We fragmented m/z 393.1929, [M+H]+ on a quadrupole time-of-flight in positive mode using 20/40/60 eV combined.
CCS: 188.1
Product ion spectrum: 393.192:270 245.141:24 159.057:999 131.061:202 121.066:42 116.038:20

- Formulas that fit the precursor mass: C15H30ClN6O2P (0.0 ppm), C16H29ClF4N2O2 (+0.6 ppm), C22H24N4O3 (+2.0 ppm), C14H28N6O5S (+3.7 ppm); 92 CHNOPSFCl formulas within 10 ppm
- Anyone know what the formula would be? C22H24N4O3
- Annotated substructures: amide; methoxy; benzene ring; piperazine; imidazole
- Give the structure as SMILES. COc1cccc(CC(=O)N2CCN(C(=O)c3ccc4c(c3)ncn4C)CC2)c1
